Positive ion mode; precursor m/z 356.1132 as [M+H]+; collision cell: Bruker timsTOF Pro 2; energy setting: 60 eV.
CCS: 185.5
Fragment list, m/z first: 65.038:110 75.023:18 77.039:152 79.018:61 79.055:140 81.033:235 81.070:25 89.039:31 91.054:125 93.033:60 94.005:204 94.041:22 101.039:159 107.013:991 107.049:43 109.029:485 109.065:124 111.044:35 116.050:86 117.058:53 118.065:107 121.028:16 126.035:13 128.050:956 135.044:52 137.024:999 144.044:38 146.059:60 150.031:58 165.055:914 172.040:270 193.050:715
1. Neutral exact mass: 355.1056
2. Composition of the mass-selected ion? C19H18NO6+
3. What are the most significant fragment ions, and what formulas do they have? 193.050 C10H9O4+, 165.055 C9H9O3+, 137.024 C7H5O3+, 128.050 C9H6N+, 107.013 C6H3O2+
4. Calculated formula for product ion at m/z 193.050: C10H9O4+
5. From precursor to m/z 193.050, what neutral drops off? C9H9NO2
6. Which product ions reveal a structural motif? 91.054 = benzyl/tropylium; 77.039 = phenyl
7. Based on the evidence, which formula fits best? C19H17NO6
8. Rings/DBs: 12
9. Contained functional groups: carboxylic acid, amide, methoxy, benzene ring
10. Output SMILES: COc1cc(C(=O)N2CCc3cc(C(=O)O)ccc32)cc2c1OCCO2
